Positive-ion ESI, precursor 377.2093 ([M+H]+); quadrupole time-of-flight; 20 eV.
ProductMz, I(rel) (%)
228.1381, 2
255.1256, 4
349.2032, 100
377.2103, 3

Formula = C21H24N6O
Neutral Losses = N2 (nitrogen) to 349.2032
Smiles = c12nnc(-c3cccc(NC(=O)CCC4(CCC#C)N=N4)c3)n1CCCCC2
